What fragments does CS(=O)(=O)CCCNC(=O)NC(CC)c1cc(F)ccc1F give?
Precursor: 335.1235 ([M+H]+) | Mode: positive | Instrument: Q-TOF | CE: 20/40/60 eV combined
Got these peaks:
65.006 (2)
78.985 (5)
121.032 (93)
123.029 (6)
127.036 (56)
138.059 (100)
140.055 (5)
155.067 (5)
164.038 (3)
181.065 (5)
335.124 (2)
